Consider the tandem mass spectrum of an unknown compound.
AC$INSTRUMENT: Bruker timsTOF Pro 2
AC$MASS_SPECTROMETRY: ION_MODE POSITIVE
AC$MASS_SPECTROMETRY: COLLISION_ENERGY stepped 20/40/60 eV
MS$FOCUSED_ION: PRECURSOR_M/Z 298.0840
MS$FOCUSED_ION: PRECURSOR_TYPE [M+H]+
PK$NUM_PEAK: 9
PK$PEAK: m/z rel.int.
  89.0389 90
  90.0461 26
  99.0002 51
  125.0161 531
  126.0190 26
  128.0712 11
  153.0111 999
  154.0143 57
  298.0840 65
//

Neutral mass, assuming [M+H]+: 298.0840 - 1.0073 = 297.0767 Da.
Formula: C14H16ClNO4, -0.2 ppm, RDBE 7 (one of 42 candidates at 10 ppm).
Fragments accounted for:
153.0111 C8H6ClO+, loss of C6H11NO3
125.0161 C7H6Cl+, loss of C7H11NO4; chlorobenzyl
89.0389 C7H5+, loss of C7H12ClNO4
Give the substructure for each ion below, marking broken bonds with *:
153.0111 *C(=O)c1cccc(Cl)c1C
125.0161 *c1cccc(Cl)c1C
89.0389 *c1cccc(*)c1C
Solution: 2-[4-(3-chloro-2-methylbenzoyl)morpholin-2-yl]acetic acid (C14H16ClNO4), SMILES c1(C)c(Cl)cccc1C(=O)N1CCOC(CC(=O)O)C1.
